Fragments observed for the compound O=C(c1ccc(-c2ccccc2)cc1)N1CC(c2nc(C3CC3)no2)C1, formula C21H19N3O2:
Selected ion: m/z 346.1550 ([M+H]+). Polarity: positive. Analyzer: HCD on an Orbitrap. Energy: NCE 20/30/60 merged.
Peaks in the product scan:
+++ [above 30% of base peak]	153.070 [C12H9+],181.065 [C13H9O+]
++ [5-30%]	152.062 [C12H8+],346.155 [C21H20N3O2+]
+ [below 5%]	171.080
